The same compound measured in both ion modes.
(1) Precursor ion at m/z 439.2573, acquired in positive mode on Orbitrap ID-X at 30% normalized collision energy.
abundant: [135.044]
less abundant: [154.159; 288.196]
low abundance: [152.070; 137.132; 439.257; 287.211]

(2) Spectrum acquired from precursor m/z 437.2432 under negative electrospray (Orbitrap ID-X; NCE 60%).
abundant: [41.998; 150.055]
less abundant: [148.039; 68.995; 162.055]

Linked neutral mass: 438.2500 from 439.2573 as [M+H]+, 438.2505 from 437.2432 as [M-H]-
1. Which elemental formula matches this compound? C26H34N2O4
2. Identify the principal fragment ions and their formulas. from the [M-H]- precursor, 162.055 C9H8NO2-; 150.055 C8H8NO2-; 148.039 C8H6NO2-; 41.998 CNO-
3. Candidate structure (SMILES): COc1ccc(C(=O)NCC2(C)CC(NC(=O)c3ccc(OC)cc3)CC(C)(C)C2)cc1
